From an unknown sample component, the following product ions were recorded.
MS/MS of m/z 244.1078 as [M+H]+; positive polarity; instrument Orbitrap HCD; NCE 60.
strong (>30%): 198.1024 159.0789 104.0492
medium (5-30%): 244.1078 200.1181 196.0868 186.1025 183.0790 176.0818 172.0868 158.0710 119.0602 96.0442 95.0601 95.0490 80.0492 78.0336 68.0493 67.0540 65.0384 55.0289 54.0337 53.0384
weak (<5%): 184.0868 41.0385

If [M+H]+ is correct, the neutral compound is 244.1078 - 1.0073 = 243.1005 Da.
With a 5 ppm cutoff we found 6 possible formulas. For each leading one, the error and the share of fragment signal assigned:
C13H13N3O2 -1.0 ppm, 100%
C5H15ClFN7O -2.2 ppm, 28%
C8H14ClN7 +2.5 ppm, 54%
C8H13F4N3O +4.3 ppm, 31%
C8H16F3N3S -4.9 ppm, 13%
Peak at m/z 198.1024: consistent with C12H12N3+ from C13H13N3O2, impossible for C8H14ClN7.
Taking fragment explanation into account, C13H13N3O2 ranks highest (-1.0 ppm; RDBE 9).
How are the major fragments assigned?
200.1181 C12H14N3+, loss of carbon dioxide (CO2)
198.1024 C12H12N3+, loss of formic acid (or H2O + CO) (CH2O2)
196.0868 C12H10N3+, loss of CH4O2
186.1025 C11H12N3+, loss of C2H2O2
172.0868 C10H10N3+, loss of C3H4O2
159.0789 C9H9N3+, loss of C4H5O2
67.0540 C5H7+, loss of C8H7N3O2
65.0384 C5H5+, loss of C8H9N3O2
53.0384 C4H5+, loss of C9H9N3O2
Which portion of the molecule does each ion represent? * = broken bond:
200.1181 *C1CCc2nnc(-c3ccccc3)n2C1
198.1024 *C1CCc2nnc(-c3ccccc3)n2C1
196.0868 *C1CCc2nnc(-c3ccccc3)n2C1
186.1025 *CCc1nnc(-c2ccccc2)n1C*
Structure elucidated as O=C(O)C1CCc2nnc(-c3ccccc3)n2C1; its formula is C13H13N3O2.
